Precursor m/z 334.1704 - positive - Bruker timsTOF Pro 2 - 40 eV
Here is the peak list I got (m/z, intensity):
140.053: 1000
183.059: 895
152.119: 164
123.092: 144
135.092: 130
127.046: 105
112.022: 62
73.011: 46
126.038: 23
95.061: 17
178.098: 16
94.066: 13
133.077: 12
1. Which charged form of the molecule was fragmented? [M+H]+
2. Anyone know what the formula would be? C16H23N5OS
3. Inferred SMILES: C(=O)(NCC(C)c1ncc(C)s1)N1CCC(c2cnn(C)c2)C1
